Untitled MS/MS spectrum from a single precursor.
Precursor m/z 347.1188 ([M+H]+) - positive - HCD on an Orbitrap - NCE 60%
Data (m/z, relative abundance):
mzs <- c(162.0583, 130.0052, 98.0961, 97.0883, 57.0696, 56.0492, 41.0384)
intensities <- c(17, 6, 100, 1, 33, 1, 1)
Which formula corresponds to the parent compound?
C15H23ClN2O3S
Putative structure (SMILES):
CC(C)CS(=O)(=O)N1CCC(COc2ccncc2Cl)CC1
